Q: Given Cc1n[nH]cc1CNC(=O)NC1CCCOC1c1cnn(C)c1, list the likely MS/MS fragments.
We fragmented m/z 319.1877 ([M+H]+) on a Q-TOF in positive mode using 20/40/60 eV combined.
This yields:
S (> 30 %): 95.0604 [C5H7N2+] / 165.1026 [C9H13N2O+]
M (5–30 %): 109.0763 [C6H9N2+] / 137.0713 [C7H9N2O+] / 182.1296 [C9H16N3O+] / 237.1352 [C11H17N4O2+]
W (≤ 5 %): 83.0607 [C4H7N2+] / 121.0762 [C7H9N2+] / 190.0983 [C10H12N3O+] / 208.1098 [C10H14N3O2+] / 225.1349 [C10H17N4O2+] / 319.1886 [C15H23N6O2+]
CCS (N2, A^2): 178.7
